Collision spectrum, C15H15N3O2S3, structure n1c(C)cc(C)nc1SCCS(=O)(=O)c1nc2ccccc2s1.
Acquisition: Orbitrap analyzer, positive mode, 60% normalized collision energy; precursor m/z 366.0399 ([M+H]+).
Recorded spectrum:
s [30-100%] at m/z 108.0808 / 141.0481 / 151.0087 / 167.0639 / 181.9731 / 225.9992.
m [5-30%] at m/z 82.0651 / 107.0604 / 109.0107 / 123.0138 / 124.0216 / 125.0710 / 134.0060 / 135.0139 / 136.0216 / 152.0165 / 153.9780 / 162.0373 / 169.9731.
